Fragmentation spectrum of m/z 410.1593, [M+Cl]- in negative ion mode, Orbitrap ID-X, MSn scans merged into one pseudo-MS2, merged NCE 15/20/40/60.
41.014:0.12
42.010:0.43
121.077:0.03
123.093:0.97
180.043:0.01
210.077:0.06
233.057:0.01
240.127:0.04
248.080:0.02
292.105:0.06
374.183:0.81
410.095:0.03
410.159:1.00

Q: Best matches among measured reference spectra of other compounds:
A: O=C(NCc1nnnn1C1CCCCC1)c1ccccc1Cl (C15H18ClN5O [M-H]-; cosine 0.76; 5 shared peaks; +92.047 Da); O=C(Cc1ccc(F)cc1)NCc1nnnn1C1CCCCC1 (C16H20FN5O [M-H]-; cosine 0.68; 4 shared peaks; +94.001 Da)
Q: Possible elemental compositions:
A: C15H29ClF3N3O2 (-0.4 ppm), C17H29NO8 (+1.6 ppm), C18H25N5O4 (-2.0 ppm), C12H31Cl2N7O2 (-4.6 ppm); 27 CHNOPSFCl formulas within 5 ppm
Q: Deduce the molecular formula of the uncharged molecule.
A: C18H25N5O4
Q: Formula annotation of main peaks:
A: 374.183 C18H24N5O4-; 292.105 C12H14N5O4-; 210.077 C10H12NO4-
Q: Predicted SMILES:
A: COc1cc(C(=O)NCc2nnnn2C2CCCCC2)cc(OC)c1OC
